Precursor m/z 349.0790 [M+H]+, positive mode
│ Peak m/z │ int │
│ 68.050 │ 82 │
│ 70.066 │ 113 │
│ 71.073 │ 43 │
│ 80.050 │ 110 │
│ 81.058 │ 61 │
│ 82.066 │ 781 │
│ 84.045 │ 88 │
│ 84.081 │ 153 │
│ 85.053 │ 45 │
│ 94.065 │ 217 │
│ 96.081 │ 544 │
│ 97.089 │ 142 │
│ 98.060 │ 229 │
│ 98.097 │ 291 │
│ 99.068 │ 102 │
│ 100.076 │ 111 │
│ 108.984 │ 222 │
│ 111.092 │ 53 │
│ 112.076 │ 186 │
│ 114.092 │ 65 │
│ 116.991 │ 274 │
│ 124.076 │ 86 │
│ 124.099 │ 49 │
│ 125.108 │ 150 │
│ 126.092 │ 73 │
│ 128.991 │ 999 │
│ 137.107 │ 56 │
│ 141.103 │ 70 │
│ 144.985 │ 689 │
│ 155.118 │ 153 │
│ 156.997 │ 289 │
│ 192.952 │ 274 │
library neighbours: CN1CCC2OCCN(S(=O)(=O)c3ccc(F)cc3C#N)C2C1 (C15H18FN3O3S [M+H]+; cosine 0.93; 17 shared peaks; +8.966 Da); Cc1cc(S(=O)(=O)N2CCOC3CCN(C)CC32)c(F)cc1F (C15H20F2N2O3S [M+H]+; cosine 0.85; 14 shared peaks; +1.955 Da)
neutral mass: 348.0711
formula: C14H18ClFN2O3S
precursor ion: C14H19ClFN2O3S+
fragments: 192.952 C6H3ClFO2S+, 128.991 C6H3ClF+, 108.984 C6H2Cl+, 98.097 C6H12N+, 98.060 C5H8NO+, 96.081 C6H10N+, 94.065 C6H8N+, 82.066 C5H8N+
diagnostic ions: 84.081 = tetrahydropyridinium (piperidine type)
smiles: c1cc(F)c(S(=O)(=O)N2CCOC3CCN(C)CC32)c(Cl)c1
name: 4-(2-chloro-6-fluorobenzenesulfonyl)-6-methyl-octahydro-2H-pyrido[4,3-b][1,4]oxazine
instrument: Bruker timsTOF Pro 2
collision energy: 60 eV
ccs: 174.9
